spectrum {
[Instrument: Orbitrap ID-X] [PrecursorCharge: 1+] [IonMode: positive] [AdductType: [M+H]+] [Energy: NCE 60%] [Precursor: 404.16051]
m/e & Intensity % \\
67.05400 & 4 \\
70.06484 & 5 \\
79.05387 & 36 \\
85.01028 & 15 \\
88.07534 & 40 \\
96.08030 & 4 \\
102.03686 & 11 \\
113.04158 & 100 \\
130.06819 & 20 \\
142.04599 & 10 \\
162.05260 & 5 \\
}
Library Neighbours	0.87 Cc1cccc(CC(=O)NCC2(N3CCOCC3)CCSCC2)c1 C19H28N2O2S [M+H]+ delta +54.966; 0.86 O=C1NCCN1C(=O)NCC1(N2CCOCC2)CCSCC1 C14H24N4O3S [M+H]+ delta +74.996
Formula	C18H24F3N3O2S
Smiles	c1ccc(NC(=O)NCC2(N3CCOCC3)CCSCC2)c(C(F)(F)F)c1
